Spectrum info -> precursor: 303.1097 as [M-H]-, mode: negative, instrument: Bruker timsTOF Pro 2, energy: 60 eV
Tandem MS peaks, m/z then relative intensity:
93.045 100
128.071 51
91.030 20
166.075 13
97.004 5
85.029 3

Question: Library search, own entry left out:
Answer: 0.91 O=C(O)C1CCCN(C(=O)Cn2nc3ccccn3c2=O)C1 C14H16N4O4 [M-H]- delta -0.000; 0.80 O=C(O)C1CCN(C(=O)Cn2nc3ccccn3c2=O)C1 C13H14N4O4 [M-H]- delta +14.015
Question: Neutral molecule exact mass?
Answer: 304.1172
Question: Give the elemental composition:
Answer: C14H16N4O4
Question: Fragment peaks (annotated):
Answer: 128.071 C6H10NO2-, 85.029 C4H5O2-
Question: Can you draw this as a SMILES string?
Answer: CC1(C(=O)O)CCN(C(=O)Cn2nc3ccccn3c2=O)C1
